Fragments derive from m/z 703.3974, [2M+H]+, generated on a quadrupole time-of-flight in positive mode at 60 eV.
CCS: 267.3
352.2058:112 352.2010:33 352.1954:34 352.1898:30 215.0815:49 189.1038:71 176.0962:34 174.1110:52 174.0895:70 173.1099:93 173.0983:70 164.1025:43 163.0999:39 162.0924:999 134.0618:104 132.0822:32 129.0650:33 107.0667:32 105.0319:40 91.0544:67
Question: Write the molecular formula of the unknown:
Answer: C21H25N3O2
Question: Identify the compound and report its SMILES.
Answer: c1cccc(C2NC(=O)CCC2NC(=O)c2ccc(CN(C)C)cc2)c1
